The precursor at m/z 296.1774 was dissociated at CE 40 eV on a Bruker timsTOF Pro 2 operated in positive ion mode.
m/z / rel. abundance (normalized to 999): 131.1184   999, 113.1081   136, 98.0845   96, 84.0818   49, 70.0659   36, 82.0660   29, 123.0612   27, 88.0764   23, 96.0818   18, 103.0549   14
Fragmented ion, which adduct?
[M+H]+
Which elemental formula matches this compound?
C15H22FN3O2
Molecular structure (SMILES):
CN1CCN(C(=O)NCCc2ccc(F)cc2)CC1CO
